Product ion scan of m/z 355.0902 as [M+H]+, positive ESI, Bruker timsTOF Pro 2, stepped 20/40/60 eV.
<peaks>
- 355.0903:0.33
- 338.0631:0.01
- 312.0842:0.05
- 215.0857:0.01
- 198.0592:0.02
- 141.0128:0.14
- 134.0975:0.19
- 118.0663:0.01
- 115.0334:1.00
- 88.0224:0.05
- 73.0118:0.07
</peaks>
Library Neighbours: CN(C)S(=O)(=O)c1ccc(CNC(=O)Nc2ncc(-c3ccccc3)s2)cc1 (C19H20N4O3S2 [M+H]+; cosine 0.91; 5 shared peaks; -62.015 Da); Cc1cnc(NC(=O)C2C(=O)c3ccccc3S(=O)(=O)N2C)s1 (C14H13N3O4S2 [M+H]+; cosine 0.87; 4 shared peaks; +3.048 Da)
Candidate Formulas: C14H18N4O3S2 (+2.5 ppm), C24H15ClO (+5.0 ppm), C11H11F5N6O2 (-9.7 ppm); 127 CHNOPSFCl formulas within 10 ppm
Formula: C14H18N4O3S2
Precursor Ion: C14H19N4O3S2+
Fragments: 141.0128 C5H5N2OS+; 115.0334 C4H7N2S+
Smiles: Cc1cnc(NC(=O)NCc2ccc(S(=O)(=O)N(C)C)cc2)s1
